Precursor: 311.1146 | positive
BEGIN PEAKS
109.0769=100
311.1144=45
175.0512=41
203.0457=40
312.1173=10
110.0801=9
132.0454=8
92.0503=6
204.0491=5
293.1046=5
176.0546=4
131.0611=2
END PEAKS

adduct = [M+H]+
candidate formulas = C10H20Cl2N6O (-0.8 ppm), C16H14N4O3 (+2.4 ppm), C13H21ClF2N2S (-2.8 ppm); 44 CHNOPSFCl formulas within 10 ppm
formula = C16H14N4O3
fragments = 203.0457 C10H7N2O3+, 175.0512 C9H7N2O2+, 109.0769 C6H9N2+
groups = amide; benzene ring; pyridine; pyrimidine
smiles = O=C(Cn1c(=O)[nH]c(=O)c2ccccc21)NCc1ccccn1
instrument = Bruker timsTOF Pro 2
collision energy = 20 eV
ccs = 169.6
